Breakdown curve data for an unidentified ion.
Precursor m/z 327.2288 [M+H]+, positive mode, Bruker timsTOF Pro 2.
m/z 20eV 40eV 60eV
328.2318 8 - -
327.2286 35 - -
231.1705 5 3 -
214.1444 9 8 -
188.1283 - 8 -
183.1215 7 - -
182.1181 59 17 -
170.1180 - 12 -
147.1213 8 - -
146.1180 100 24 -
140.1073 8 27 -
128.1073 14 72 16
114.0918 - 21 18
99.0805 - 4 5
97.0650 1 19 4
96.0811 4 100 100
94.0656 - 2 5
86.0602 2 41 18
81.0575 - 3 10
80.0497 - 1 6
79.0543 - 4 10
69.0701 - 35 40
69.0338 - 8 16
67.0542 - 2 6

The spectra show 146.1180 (C7H16NO2+) as the strongest signal at low energy, with 96.0811 (C6H10N+) taking its place at high energy.
Which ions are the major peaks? 182.1181 C10H16NO2+, 170.1180 C9H16NO2+, 146.1180 C7H16NO2+, 140.1073 C8H14NO+, 128.1073 C7H14NO+, 114.0918 C6H12NO+, 97.0650 C6H9O+, 96.0811 C6H10N+. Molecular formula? C17H30N2O4. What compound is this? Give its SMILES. COCC1(O)CCN(C(=O)CC(C)NC(=O)C2CCCC2)CC1.
